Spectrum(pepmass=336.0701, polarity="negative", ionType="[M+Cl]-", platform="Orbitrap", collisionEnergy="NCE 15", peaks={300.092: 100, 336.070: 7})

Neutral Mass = 301.0997
Candidate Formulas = C15H21Cl2NO (+2.3 ppm), C8H14F3N5O4 (+3.0 ppm), C14H15N5OS (+3.2 ppm); 19 CHNOPSFCl formulas within 5 ppm
Formula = C14H15N5OS
Precursor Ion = C14H15ClN5OS-
Smiles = CC(C)CC(=O)Nc1cccc(-c2nn3cnnc3s2)c1
Name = 3-methyl-N-[3-([1,2,4]triazolo[3,4-b][1,3,4]thiadiazol-6-yl)phenyl]butanamide
